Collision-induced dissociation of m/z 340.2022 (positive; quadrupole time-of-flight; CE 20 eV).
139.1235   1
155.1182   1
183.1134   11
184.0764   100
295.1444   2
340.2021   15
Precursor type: [M+H]+. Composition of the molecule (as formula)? C20H25N3O2. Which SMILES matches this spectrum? CCNC(=O)C1CCCN(C(=O)c2ccc(-c3ccccc3)n2C)C1. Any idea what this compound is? N-ethyl-1-(1-methyl-5-phenyl-1H-pyrrole-2-carbonyl)piperidine-3-carboxamide.
